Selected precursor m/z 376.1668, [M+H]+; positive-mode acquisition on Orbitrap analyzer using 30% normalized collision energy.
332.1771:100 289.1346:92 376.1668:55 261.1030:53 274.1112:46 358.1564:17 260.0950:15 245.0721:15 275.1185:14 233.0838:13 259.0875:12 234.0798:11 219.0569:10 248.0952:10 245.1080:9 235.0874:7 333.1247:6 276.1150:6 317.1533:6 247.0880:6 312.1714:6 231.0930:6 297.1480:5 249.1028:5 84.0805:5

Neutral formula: C19H22FN3O4. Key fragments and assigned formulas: 358.1564 C19H21FN3O3+, 332.1771 C18H23FN3O2+, 289.1346 C16H18FN2O2+, 275.1185 C15H16FN2O2+, 274.1112 C15H15FN2O2+, 261.1030 C14H14FN2O2+, 260.0950 C14H13FN2O2+, 245.0721 C13H10FN2O2+. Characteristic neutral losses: H2O (water) to 358.1564; CO2 (carbon dioxide) to 332.1771. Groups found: carboxylic acid; methoxy; secondary amine; aniline nitrogen; benzene ring; pyridine; piperazine. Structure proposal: COc1c(N2CCNC(C)C2)c(F)cc2c(=O)c(C(=O)O)cn(C3CC3)c12. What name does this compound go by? Gatifloxacin.
